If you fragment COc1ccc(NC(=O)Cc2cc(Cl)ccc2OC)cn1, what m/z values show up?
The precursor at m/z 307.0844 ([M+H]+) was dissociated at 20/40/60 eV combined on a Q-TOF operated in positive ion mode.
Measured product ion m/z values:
strong (above 30% of base peak) at m/z 110.0480 [C5H6N2O+],151.0511 [C7H7N2O2+],307.0853 [C15H16ClN2O3+].
medium (5-30%) at m/z 82.0528 [C4H6N2+],108.0324 [C5H4N2O+],109.0401 [C5H5N2O+],119.0247 [C6H3N2O+],125.0160 [C7H6Cl+],125.0715 [C6H9N2O+],136.0276 [C6H4N2O2+],155.0266 [C8H8ClO+].
weak (below 5%) at m/z 89.0387 [C7H5+],93.0449 [C5H5N2+],124.0635 [C6H8N2O+].
Ion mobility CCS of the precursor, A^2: 172.9
